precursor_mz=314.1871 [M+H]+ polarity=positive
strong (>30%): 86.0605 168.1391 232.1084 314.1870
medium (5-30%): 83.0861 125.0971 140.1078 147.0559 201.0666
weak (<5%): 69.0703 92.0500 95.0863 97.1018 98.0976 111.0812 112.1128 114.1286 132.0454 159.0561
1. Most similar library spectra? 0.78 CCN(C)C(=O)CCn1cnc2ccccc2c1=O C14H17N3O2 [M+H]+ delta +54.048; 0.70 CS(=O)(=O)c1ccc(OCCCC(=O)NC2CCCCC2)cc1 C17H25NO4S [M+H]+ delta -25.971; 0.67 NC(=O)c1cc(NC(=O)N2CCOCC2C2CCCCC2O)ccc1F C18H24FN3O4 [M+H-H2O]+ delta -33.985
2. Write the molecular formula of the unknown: C18H23N3O2
3. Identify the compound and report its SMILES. C1(C)(C(C)N(C)C(=O)CCn2ncc(=O)c3ccccc32)CC1
4. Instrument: Bruker timsTOF Pro 2
5. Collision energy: 20/40/60 eV combined
6. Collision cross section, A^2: 176.6
